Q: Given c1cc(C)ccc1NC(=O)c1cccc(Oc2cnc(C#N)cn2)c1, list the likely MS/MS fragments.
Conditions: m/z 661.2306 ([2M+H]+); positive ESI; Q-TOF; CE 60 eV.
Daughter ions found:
224.048 999
196.054 209
136.039 285 C7H6NO2+
106.065 313 C7H8N+
CCS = 246.2
